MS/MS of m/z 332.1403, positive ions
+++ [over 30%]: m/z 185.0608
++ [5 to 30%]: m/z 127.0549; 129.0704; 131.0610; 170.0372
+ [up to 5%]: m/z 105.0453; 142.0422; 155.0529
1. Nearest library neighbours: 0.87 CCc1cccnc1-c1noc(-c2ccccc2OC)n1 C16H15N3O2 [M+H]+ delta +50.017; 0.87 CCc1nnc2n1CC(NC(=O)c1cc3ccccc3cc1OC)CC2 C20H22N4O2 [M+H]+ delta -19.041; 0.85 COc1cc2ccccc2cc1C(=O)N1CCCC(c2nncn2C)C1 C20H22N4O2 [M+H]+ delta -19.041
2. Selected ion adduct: [M+H]+
3. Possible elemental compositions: C10H26N3O5PS (-0.2 ppm), C12H19ClFN7O (+2.0 ppm), C20H17N3O2 (+2.9 ppm), C17H21ClF3N (+4.7 ppm); 54 CHNOPSFCl formulas within 10 ppm
4. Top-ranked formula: C20H17N3O2
5. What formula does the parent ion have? C20H18N3O2+
6. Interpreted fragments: 185.0608 C12H9O2+; 131.0610 C8H7N2+; 129.0704 C10H9+; 127.0549 C10H7+
7. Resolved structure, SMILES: COc1cc2ccccc2cc1C(=O)NCc1cn2ccccc2n1
8. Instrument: Bruker timsTOF Pro 2
9. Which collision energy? 40 eV
10. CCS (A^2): 183.3
